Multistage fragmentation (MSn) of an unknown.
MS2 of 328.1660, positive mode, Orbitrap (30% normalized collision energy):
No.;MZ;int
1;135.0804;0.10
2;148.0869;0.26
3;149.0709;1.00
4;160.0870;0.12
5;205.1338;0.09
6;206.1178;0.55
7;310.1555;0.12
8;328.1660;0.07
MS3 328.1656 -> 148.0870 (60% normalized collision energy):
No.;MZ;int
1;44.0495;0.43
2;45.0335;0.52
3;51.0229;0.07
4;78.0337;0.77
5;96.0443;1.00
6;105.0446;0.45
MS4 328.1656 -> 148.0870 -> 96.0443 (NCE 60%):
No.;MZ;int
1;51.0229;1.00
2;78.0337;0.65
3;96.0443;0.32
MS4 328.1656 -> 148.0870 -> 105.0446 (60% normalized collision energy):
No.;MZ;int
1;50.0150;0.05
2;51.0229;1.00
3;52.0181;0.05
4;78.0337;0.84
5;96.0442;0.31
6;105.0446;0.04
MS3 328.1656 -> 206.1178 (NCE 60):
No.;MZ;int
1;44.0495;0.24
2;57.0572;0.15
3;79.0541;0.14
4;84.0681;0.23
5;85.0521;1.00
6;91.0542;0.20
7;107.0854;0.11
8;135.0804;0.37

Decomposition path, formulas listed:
C18H22N3O3+ -(C10H12O3)-> C8H10N3+ -(C2H5N)-> C6H5N2+
C18H22N3O3+ -(C6H6N2O)-> C12H16NO2+
Adduct:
[M+H]+
Composition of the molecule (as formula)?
C18H21N3O3
Identify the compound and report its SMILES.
Cc1ccc(OCC(=O)NCCNC(=O)c2ccccn2)cc1C
Which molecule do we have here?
N-(2-{[(3,4-dimethylphenoxy)acetyl]amino}ethyl)pyridine-2-carboxamide
